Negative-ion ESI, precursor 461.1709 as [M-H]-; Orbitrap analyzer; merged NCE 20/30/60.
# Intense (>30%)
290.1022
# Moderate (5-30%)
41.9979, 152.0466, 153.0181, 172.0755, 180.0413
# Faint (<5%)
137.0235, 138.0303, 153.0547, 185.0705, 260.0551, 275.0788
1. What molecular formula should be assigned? C26H26N2O6
2. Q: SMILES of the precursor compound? c1(CN(Cc2ccco2)C(=O)c2cc(OC)c(OC)c(OC)c2)cc2ccc(C)cc2[nH]c1=O
3. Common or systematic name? N-(2-furylmethyl)-N-[(2-hydroxy-7-methyl-3-quinolinyl)methyl]-3,4,5-trimethoxybenzamide
